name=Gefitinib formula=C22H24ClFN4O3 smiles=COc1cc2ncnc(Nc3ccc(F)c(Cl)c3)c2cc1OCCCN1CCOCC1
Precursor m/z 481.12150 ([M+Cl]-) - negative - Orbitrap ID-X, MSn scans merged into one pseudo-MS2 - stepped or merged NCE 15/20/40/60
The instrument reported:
m/z 218.03545 (I=3.0)
m/z 274.01815 (I=21.4)
m/z 288.03377 (I=4.9)
m/z 289.08509 (I=2.5)
m/z 302.01306 (I=53.5)
m/z 316.02851 (I=18.5)
m/z 316.07105 (I=2.1)
m/z 317.03606 (I=42.3)
m/z 445.14310 (I=100.0)
m/z 481.12018 (I=2.6)
